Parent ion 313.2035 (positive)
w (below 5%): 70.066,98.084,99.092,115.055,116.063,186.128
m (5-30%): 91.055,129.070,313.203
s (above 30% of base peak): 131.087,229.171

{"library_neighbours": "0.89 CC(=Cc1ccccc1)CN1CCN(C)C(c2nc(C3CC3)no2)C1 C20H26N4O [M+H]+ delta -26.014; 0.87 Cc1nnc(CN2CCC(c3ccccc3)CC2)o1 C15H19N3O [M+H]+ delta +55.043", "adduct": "[M+H]+", "formula": "C18H24N4O", "fragments": "229.171 C15H21N2+, 186.128 C13H16N+, 131.087 C10H11+, 129.070 C10H9+, 116.063 C9H8+, 91.055 C7H7+", "smiles": "Cc1noc(C2CN(CC3CCc4ccccc43)CCN2C)n1", "name": "4-[(2,3-dihydro-1H-inden-1-yl)methyl]-1-methyl-2-(3-methyl-1,2,4-oxadiazol-5-yl)piperazine", "instrument": "Bruker timsTOF Pro 2", "collision_energy": "20/40/60 eV combined"}
